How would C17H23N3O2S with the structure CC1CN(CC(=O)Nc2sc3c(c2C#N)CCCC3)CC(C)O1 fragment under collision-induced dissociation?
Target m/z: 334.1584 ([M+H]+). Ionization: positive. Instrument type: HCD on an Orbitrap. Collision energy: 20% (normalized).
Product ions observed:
strong (>30%): 334.158 128.107
medium (5-30%): 70.065 238.086
weak (<5%): 276.117
